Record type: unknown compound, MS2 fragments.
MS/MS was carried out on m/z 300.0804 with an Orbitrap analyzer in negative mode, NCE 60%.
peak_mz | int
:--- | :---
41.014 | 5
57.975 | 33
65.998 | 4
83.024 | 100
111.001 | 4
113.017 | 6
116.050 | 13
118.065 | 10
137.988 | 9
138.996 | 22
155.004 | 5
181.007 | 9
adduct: [M-H]-
formula: C15H15N3O2S
smiles: CC(=O)Nc1nc(CC(=O)N2CCc3ccccc32)cs1
